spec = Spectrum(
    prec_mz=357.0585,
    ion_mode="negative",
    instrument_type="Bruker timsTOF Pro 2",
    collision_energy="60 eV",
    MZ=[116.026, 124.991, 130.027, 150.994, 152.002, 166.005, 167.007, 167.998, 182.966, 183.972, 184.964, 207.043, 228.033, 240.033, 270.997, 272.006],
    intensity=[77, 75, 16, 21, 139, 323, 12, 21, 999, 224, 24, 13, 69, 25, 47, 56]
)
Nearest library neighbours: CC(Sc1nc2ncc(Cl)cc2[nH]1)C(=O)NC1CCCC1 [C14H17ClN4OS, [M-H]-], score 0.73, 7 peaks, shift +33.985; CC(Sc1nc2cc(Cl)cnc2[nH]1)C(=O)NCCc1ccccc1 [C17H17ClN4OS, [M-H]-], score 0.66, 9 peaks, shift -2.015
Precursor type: [M-H]-
What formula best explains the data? C17H15ClN4OS
Deduced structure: O=C(NC1CC1)C(Sc1nc2ncc(Cl)cc2[nH]1)c1ccccc1
Assigned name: 2-({6-chloro-1H-imidazo[4,5-b]pyridin-2-yl}sulfanyl)-N-cyclopropyl-2-phenylacetamide
